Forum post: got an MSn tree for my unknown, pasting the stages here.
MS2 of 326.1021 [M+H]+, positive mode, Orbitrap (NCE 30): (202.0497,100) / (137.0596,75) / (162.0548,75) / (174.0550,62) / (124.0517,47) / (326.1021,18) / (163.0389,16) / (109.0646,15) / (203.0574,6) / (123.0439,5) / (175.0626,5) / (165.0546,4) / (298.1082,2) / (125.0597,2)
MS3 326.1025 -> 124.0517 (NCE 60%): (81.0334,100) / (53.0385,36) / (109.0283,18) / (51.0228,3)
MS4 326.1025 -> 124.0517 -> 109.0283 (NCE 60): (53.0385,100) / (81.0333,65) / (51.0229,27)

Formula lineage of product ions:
C18H16NO5+ -(C11H8NO3)-> C7H8O2+ -(CH3)-> C6H5O2+
{"formula": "C18H15NO5", "smiles": "N(C(=O)COc1ccc(OC)cc1)c1cc(=O)oc2ccccc12"}
